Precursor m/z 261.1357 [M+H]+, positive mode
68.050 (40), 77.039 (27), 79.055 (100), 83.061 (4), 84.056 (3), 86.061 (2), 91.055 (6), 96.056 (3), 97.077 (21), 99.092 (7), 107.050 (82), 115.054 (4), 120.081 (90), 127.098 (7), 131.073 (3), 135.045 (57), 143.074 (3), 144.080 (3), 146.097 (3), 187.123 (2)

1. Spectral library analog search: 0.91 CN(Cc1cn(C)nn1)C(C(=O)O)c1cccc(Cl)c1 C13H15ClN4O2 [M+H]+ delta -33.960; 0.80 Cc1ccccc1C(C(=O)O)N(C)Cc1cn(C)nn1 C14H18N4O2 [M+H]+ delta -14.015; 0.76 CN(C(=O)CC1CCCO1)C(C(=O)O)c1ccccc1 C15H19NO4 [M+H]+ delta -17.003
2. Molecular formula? C13H16N4O2
3. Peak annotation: 135.045 C8H7O2+; 120.081 C8H10N+; 107.050 C7H7O+; 79.055 C6H7+; 77.039 C6H5+
4. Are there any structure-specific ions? 91.055 = benzyl/tropylium; 77.039 = phenyl
5. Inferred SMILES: CN(Cc1cn(C)nn1)C(C(=O)O)c1ccccc1
6. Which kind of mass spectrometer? Bruker timsTOF Pro 2
7. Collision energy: 40 eV
8. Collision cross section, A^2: 159.1
